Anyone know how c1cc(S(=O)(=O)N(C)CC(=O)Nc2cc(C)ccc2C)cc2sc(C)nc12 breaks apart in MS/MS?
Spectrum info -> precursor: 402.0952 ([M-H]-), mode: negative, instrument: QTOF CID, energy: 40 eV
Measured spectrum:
148.023,100 [C8H6NS-]
164.018,6
177.049,16
211.985,68 [C8H6NO2S2-]
241.011,42 [C9H9N2O2S2-]
267.096,4
Ion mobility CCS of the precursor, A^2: 201.0
